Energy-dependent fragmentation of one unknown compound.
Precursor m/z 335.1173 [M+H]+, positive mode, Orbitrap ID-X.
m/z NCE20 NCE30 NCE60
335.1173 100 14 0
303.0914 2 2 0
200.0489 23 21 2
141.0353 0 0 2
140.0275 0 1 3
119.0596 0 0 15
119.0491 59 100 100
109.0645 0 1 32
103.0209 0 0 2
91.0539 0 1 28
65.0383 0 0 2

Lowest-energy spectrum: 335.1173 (C15H19N4O3S+) on top. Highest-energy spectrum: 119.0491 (C8H7O+) on top.
What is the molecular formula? C15H18N4O3S. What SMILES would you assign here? COC(=O)CSc1nnc(CNC(=O)c2cccc(C)c2)n1C.
